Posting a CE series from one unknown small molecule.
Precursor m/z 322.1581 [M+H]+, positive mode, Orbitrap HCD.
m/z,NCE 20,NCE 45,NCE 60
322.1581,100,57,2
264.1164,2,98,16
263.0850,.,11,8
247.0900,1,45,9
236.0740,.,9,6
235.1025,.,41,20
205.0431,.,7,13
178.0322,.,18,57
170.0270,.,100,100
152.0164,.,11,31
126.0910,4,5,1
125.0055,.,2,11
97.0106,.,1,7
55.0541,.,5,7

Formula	C16H23N3O2S
Smiles	s1c2c(c3c(=O)n(N)c(CCCCC)nc13)CC(C)(C)OC2
